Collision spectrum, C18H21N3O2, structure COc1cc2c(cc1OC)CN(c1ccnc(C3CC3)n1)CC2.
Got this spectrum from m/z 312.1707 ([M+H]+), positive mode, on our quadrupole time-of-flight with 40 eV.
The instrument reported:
81.0449 (3) = C4H5N2+, 119.0607 (8) = C7H7N2+, 121.0763 (2) = C7H9N2+, 133.0643 (4) = C9H9O+, 134.0718 (2) = C7H8N3+, 135.0793 (2) = C9H11O+, 136.0868 (8) = C7H10N3+, 146.0726 (5) = C8H8N3+, 148.0876 (96) = C8H10N3+, 162.0680 (6), 177.0904 (3) = C11H13O2+, 229.0970 (2), 254.1292 (5) = C15H16N3O+, 266.1285 (2) = C16H16N3O+, 267.1359 (9), 268.1441 (20) = C16H18N3O+, 282.1239 (6) = C16H16N3O2+, 296.1396 (100) = C17H18N3O2+, 312.1710 (20) = C18H22N3O2+.
